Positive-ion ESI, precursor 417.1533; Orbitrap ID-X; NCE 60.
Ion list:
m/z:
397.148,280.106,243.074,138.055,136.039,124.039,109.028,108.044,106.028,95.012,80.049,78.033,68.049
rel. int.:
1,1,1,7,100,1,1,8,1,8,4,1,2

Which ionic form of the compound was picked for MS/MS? [M+H]+. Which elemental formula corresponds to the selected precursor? C21H20F3N4O2+. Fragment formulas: 138.055 C7H8NO2+, 136.039 C7H6NO2+, 108.044 C6H6NO+, 80.049 C5H6N+. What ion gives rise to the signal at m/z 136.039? C7H6NO2+. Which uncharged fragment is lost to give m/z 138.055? C14H12F3N3. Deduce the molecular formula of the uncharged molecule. C21H19F3N4O2. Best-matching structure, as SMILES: COc1ccc(C(=O)N2CCCn3nc(-c4ccc(C(F)(F)F)cc4)cc3C2)cn1. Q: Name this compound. 2-METHOXY-5-{2-[4-(TRIFLUOROMETHYL)PHENYL]-4H,5H,6H,7H,8H-PYRAZOLO[1,5-A][1,4]DIAZEPINE-5-CARBONYL}PYRIDINE.
